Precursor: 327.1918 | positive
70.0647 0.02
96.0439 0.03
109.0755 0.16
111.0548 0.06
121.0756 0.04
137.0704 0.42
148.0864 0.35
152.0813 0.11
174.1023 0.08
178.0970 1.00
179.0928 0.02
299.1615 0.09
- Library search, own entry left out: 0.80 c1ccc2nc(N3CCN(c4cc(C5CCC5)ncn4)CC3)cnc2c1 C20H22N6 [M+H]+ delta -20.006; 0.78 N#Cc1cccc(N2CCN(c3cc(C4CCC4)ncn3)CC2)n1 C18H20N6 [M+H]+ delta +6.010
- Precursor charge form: [M+H]+
- Monoisotopic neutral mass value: 326.1855
- What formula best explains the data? C17H22N6O
- Label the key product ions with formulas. 299.1615 C15H19N6O+; 178.0970 C9H12N3O+; 152.0813 C7H10N3O+; 148.0864 C8H10N3+; 137.0704 C7H9N2O+
- Which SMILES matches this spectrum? COc1cc(N2CCN(c3cc(C4CCC4)ncn3)CC2)ncn1
- Which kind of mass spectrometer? Orbitrap ID-X
- Which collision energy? NCE 60
